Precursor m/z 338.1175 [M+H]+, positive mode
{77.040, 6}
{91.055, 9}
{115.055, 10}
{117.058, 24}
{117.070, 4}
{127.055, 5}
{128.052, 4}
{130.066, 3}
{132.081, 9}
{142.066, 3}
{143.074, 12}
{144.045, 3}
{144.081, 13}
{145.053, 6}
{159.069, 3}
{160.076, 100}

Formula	C15H19N3O4S
Diagnostic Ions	77.040 = phenyl
Smiles	Cc1c(S(=O)(=O)N2CCOCC2C(N)=O)c2ccccc2n1C
Instrument	Bruker timsTOF Pro 2
Collision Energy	60 eV
Ccs	166.5
